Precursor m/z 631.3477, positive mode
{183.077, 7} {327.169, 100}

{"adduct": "[2M+Na]+", "formula": "C17H24N2O3", "fragments": "327.169 C17H24N2NaO3+", "name": "(2R,3S)-4-[(2,2-dimethyl-2,3-dihydro-1-benzofuran-7-yl)methyl]-2-methylmorpholine-3-carboxamide", "smiles": "c1ccc(CN2CCOC(C)C2C(N)=O)c2c1CC(C)(C)O2", "instrument": "Bruker timsTOF Pro 2", "collision_energy": "20/40/60 eV combined", "ccs": "244.8"}
